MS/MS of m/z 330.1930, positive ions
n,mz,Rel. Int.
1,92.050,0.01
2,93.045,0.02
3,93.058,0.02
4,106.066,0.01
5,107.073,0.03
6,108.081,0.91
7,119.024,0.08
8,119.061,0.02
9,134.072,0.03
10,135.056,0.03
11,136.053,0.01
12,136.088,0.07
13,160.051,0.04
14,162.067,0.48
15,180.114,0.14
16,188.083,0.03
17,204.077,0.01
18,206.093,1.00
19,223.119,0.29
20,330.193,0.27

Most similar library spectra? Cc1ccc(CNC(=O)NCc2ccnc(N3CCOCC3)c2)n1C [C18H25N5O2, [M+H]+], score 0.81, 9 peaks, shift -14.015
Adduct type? [M+H]+
Monoisotopic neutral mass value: 329.1852
Which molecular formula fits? C17H23N5O2
Main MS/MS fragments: 206.093 C10H12N3O2+; 162.067 C8H8N3O+; 108.081 C7H10N+
Best-matching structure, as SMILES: Cc1ccc(CNC(=O)Nc2ccc(N3CCOCC3)nc2)n1C
Compound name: 3-[(1,5-dimethyl-1H-pyrrol-2-yl)methyl]-1-[6-(morpholin-4-yl)pyridin-3-yl]urea
Instrument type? Bruker timsTOF Pro 2
CE: stepped 20/40/60 eV
Collision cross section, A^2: 183.7
